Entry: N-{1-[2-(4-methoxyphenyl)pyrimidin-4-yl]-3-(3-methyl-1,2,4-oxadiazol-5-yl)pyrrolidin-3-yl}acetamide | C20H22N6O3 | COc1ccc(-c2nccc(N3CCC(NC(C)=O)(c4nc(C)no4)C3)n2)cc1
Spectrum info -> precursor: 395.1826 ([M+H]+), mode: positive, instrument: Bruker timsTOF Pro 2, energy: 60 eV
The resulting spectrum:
134.061[32]
171.056[35]
185.072[100]
202.098[29]
214.098[93]
225.103[29]
252.113[36]
269.141[37]
